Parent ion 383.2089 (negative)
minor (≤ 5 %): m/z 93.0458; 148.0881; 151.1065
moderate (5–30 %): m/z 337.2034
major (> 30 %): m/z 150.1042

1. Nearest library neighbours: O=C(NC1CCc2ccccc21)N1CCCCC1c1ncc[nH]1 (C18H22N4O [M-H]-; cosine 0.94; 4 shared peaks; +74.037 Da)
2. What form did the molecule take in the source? [M+HCOO]-
3. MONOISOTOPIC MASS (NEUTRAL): 338.2107
4. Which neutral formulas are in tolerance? C20H26N4O (+0.1 ppm), C16H31FO6 (+0.7 ppm), C20H34S2 (+1.5 ppm), C16H34O5S (-5.9 ppm), C14H31ClN4O3 (+6.6 ppm); 24 CHNOPSFCl formulas within 10 ppm
5. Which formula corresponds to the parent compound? C20H26N4O
6. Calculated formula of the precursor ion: C21H27N4O3-
7. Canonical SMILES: O=C(NC(c1ccccc1)C1CCC1)N1CCC(c2c[nH]cn2)CC1
8. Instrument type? Bruker timsTOF Pro 2
9. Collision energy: stepped 20/40/60 eV
10. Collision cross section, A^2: 268.9
